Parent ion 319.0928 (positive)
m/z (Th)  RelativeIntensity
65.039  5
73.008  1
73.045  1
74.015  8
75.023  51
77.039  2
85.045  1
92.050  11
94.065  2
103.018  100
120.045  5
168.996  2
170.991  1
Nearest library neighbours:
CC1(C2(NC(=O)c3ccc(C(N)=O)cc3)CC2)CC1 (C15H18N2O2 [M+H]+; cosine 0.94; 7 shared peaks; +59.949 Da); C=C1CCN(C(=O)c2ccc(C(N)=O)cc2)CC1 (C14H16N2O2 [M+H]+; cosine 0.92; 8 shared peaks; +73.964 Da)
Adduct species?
[M+H]+
Which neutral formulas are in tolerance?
C13H16F2N2O3S (+1.7 ppm), C16H10N6O2 (-3.1 ppm), C11H21F2O4PS (-3.5 ppm), C10H20FO8P (-7.7 ppm), C12H18N2O6S (-9.5 ppm); 73 CHNOPSFCl formulas within 10 ppm
Top-ranked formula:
C13H16F2N2O3S
Ion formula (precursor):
C13H17F2N2O3S+
Annotated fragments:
120.045 C7H6NO+; 103.018 C7H3O+; 92.050 C6H6N+; 75.023 C6H3+; 74.015 C6H2+; 65.039 C5H5+
What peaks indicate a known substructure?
77.039 = phenyl
Can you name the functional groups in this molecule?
amide; sulfonamide; benzene ring
Give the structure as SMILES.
CC1(CC(F)F)CN(S(=O)(=O)c2ccc(C(N)=O)cc2)C1
MS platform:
Bruker timsTOF Pro 2
Energy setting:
60 eV
CCS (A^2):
166.9
